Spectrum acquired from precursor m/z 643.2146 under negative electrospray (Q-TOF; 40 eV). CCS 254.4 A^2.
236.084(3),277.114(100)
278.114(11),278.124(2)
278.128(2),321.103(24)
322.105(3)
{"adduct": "[2M-H]-", "formula": "C14H18N4O3S", "rdbe": "8", "groups": "carboxylic acid; amide; pyrazole; thiazole", "smiles": "CCn1cc(C(=O)NCc2nc(C(=O)O)cs2)c(C(C)C)n1", "name": "2-({[1-ethyl-3-(propan-2-yl)-1H-pyrazol-4-yl]formamido}methyl)-1,3-thiazole-4-carboxylic acid"}
